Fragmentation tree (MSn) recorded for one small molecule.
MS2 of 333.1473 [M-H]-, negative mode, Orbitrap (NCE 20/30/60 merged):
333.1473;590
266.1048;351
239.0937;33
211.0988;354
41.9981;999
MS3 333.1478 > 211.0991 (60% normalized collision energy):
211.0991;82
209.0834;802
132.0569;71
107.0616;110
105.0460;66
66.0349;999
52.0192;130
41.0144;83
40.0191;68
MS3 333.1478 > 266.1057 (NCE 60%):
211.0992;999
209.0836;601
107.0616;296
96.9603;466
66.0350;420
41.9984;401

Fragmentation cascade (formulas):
C18H17N6O- -(C6H6N2O)-> C12H11N4-
1. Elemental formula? C18H18N6O
2. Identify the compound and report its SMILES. c1cncc(-c2nc3c(c(NCc4nc(C5CC5)no4)n2)CCC3)c1
